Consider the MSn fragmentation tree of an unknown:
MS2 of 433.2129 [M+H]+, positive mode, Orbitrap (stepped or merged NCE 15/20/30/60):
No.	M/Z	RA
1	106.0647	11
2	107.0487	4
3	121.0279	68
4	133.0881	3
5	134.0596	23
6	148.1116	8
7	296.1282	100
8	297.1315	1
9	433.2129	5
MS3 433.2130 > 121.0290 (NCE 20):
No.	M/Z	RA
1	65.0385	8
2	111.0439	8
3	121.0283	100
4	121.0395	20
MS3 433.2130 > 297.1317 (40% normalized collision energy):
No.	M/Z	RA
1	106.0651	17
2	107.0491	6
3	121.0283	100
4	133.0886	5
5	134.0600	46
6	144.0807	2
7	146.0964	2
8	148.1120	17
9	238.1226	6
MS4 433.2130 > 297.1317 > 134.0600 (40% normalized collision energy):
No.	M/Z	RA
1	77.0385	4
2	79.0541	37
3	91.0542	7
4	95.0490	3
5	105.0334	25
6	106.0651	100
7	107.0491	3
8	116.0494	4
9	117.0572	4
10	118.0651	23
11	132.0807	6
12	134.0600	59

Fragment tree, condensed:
C26H29N2O4+ -(C19H24N2O2)-> C7H5O2+
Provide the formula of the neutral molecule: C26H28N2O4. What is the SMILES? c1(OCC(=O)Nc2ccccc2C(C)C)ccc(C(=O)Nc2ccccc2OCC)cc1.
